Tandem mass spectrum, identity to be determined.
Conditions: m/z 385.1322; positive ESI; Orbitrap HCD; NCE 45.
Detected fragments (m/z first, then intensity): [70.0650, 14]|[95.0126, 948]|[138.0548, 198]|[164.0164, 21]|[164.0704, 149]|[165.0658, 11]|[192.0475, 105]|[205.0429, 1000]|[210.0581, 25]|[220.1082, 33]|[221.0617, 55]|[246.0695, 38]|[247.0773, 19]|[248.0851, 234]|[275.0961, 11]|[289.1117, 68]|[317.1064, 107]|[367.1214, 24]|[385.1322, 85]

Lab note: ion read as [M+H]+, so M = 385.1322 - 1.0073 = 384.1249 Da.
formula_candidates=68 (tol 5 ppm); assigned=C19H20N4O3S; error=-1.8 ppm; rdbe=12
Annotated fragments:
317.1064 C15H17N4O2S+, loss of C4H4O
289.1117 C14H17N4OS+, loss of C5H4O2
248.0851 C12H14N3OS+, loss of C7H7NO2
246.0695 C12H12N3OS+, loss of C7H9NO2
221.0617 C10H11N3OS+, loss of C9H10NO2
205.0429 C10H9N2OS+, loss of C9H12N2O2
164.0704 C9H10NO2+, loss of C10H11N3OS
138.0548 C7H8NO2+, loss of C12H13N3OS
95.0126 C5H3O2+, loss of C14H18N4OS
Suggested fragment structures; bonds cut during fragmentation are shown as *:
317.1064 *C(=O)N1CCN(c2nc3sc4c(c3c(=O)n2C)CCC4)CC1
289.1117 *N1CCN(c2nc3sc4c(c3c(=O)n2C)CCC4)CC1
221.0617 *N(*)c1nc2sc3c(c2c(=O)n1C)CCC3
205.0429 *c1nc2sc3c(c2c(=O)n1C)CCC3
Annotation: Cn1c(N2CCN(C(=O)c3ccco3)CC2)nc2sc3c(c2c1=O)CCC3, C19H20N4O3S
